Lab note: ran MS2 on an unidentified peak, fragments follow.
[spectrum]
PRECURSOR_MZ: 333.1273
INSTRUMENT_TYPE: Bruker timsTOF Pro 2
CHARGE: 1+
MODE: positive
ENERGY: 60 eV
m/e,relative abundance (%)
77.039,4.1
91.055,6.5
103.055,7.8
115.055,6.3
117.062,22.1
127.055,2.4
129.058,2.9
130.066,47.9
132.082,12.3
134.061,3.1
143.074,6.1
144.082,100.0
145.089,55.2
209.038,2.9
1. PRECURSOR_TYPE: [M+H]+
2. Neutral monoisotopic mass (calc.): 332.1195
3. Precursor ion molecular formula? C17H21N2O3S+
4. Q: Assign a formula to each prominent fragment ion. 145.089 C10H11N+; 144.082 C10H10N+; 132.082 C9H10N+; 130.066 C9H8N+; 103.055 C8H7+
5. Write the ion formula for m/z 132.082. C9H10N+
6. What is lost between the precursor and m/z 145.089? C7H10NO3S
7. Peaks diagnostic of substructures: 91.055 = benzyl/tropylium, 77.039 = phenyl
8. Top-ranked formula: C17H20N2O3S
9. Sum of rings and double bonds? 9
10. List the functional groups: aniline nitrogen; sulfonamide; benzene ring
11. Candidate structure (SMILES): Cc1cccc(OCCN2CCc3cc(S(N)(=O)=O)ccc32)c1
12. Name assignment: 1-[2-(3-methylphenoxy)ethyl]-2,3-dihydro-1H-indole-5-sulfonamide
